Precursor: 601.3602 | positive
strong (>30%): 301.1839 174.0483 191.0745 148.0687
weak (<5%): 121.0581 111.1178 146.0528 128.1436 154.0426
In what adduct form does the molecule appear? [2M+H]+
Molecular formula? C14H22F2N4O
Assigned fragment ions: 301.1839 C14H23F2N4O+, 191.0745 C6H9F2N4O+, 148.0687 C5H8F2N3+
Structure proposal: N(C(=O)Nc1cnn(CC(F)F)c1)C1CCC(C)(C)CC1
Which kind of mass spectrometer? Bruker timsTOF Pro 2
Which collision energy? 60 eV
CCS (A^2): 258.7
